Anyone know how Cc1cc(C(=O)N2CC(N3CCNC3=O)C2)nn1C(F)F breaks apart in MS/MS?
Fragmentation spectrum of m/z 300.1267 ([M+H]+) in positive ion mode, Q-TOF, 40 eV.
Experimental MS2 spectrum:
+++, > 30 %: m/z 125.0709, 159.0366
++, 5–30 %: m/z 99.0562, 109.0461, 113.0711, 125.0749
+, ≤ 5 %: m/z 159.0806
